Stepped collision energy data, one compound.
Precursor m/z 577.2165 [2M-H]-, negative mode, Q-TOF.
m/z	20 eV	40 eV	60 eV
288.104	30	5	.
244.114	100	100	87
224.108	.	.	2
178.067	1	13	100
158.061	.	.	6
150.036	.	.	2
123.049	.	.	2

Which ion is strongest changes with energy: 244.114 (C15H15FNO-) at the low end, 178.067 (C10H9FNO-) at the high end.
Q: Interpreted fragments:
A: 288.104 C16H15FNO3-, 244.114 C15H15FNO-, 178.067 C10H9FNO-
Q: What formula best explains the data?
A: C16H16FNO3
Q: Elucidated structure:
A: N(C(=O)C1CC2C=CC1C2)c1ccc(CC(=O)O)c(F)c1
Q: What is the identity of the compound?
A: 2-(4-{bicyclo[2.2.1]hept-5-ene-2-amido}-2-fluorophenyl)acetic acid
